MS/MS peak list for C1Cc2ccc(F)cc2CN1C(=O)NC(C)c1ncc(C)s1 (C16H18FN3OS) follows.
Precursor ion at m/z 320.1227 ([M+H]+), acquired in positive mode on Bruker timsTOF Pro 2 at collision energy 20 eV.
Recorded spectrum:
S (>30%): 126.0377 [C6H8NS+], 152.0875 [C9H11FN+], 169.0437 [C7H9N2OS+]. M (5-30%): 171.0397.
Collision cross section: 176.6
